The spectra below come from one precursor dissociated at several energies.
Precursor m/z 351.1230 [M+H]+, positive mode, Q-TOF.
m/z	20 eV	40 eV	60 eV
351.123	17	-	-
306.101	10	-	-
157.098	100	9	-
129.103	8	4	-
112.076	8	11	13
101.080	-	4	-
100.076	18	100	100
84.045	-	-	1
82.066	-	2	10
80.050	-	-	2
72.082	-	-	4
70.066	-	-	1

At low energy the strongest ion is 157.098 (C7H13N2O2+), but at high energy 100.076 (C5H10NO+) outgrows it.
1. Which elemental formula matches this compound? C16H19ClN4O3
2. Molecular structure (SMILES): CC1OCCN(CCc2nc(-c3cccc(Cl)c3)no2)C1C(N)=O
